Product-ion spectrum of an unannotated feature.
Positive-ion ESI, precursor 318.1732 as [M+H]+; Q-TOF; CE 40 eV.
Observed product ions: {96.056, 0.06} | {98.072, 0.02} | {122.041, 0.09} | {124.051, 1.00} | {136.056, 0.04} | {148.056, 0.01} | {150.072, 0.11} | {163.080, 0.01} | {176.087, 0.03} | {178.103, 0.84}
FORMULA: C16H20FN5O
RDBE: 9
SMILES: Cn1ccc(NC(=O)NC2CCCN(c3ccccc3F)C2)n1
